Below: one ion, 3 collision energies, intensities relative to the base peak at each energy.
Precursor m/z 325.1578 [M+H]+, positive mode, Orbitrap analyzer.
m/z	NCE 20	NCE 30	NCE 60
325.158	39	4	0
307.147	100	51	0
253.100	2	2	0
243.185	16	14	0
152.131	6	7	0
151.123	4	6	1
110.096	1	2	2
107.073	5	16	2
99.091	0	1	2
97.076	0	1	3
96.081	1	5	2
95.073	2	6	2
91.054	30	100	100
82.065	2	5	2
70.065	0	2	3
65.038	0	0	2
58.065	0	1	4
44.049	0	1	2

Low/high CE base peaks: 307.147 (C16H23N2O2S+) / 91.054 (C7H7+).
{"fragments": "307.147 C16H23N2O2S+; 107.073 C7H9N+; 91.054 C7H7+", "formula": "C16H24N2O3S", "smiles": "C(C(O)C1CC1)N1CCN(S(=O)(=O)Cc2ccccc2)CC1", "name": "1-cyclopropyl-2-(4-phenylmethanesulfonylpiperazin-1-yl)ethan-1-ol"}
